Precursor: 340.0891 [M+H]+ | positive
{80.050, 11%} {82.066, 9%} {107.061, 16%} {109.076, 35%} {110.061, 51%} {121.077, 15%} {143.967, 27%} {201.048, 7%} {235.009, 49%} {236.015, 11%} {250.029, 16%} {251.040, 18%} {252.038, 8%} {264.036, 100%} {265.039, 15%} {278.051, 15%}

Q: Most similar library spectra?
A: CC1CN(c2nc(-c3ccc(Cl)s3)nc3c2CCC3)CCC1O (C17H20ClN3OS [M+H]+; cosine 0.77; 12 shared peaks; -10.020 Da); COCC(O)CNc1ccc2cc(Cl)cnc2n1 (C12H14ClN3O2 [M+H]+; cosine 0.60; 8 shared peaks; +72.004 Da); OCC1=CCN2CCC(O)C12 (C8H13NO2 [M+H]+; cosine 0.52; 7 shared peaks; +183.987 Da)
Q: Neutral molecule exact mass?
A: 339.0808
Q: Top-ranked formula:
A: C15H18ClN3O2S
Q: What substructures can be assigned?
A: alcohol, thiophene, pyrimidine, aryl chloride
Q: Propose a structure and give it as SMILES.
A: OCCN(CCO)c1nc(-c2ccc(Cl)s2)nc2c1CCC2
Q: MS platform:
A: Bruker timsTOF Pro 2
Q: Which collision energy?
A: 60 eV
Q: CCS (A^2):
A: 178.7
